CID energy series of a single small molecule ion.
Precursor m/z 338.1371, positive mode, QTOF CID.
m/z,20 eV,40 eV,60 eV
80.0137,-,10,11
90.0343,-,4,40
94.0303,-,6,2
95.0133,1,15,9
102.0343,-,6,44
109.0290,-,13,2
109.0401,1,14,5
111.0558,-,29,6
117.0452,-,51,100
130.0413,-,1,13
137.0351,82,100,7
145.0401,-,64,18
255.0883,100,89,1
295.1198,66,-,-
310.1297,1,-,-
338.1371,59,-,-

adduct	[M+H]+
fragments	137.0351 C6H5N2O2+, 130.0413 C7H4N3+, 111.0558 C5H7N2O+, 109.0401 C5H5N2O+, 102.0343 C7H4N+, 90.0343 C6H4N+, 80.0137 C4H2NO+
formula	C16H15N7O2
smiles	Cn1nc(C(=O)Nc2cccc(-c3nnnn3C3CC3)c2)ccc1=O
